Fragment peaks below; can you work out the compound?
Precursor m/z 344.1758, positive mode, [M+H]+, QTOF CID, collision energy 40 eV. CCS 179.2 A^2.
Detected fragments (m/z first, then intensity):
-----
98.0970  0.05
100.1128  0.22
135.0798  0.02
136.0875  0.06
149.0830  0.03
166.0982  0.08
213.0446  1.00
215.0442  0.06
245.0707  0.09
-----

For [M+H]+ the neutral molecule weighs 344.1758 - 1.0073 = 343.1685.
45 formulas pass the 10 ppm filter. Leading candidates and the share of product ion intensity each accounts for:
C22H21N3O +0.2 ppm, 96%
C12H19F2N9O +1.3 ppm, 96%
C14H25N5O3S +2.1 ppm, 96%
C20H26NO2P -4.6 ppm, 96%
C14H25N5O3S or C22H21N3O? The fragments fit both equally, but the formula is C14H25N5O3S (+2.1 ppm, RDBE 5).
Top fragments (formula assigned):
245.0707 C8H13N4O3S+, loss of C6H13N
213.0446 C7H9N4O2S+, loss of C7H17NO
166.0982 C8H12N3O+, loss of C6H14N2O2S
136.0875 C7H10N3+, loss of C7H16N2O3S
100.1128 C6H14N+, loss of C8H12N4O3S
98.0970 C6H12N+, loss of C8H14N4O3S
Q: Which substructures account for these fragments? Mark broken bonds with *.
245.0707 *S(=O)(=O)NC1CCCn2nc(COC)nc21
213.0446 *Cc1nc2n(n1)CCCC2NS(*)(=O)=O
166.0982 *C1CCCn2nc(COC)nc21
136.0875 *Cc1nc2n(n1)CCCC2*
Best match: COCc1nc2n(n1)CCCC2NS(=O)(=O)N1CCCCCC1 [C14H25N5O3S]
